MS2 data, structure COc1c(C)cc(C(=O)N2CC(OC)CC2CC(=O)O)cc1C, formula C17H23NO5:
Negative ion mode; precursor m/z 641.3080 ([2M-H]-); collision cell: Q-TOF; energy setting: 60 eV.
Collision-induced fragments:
m=148.053;h=6 C9H8O2-
m=214.087;h=32 C13H12NO2-
m=229.111;h=21
m=244.134;h=100 C15H18NO2-
m=320.149;h=4 C17H22NO5-
CCS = 245.1
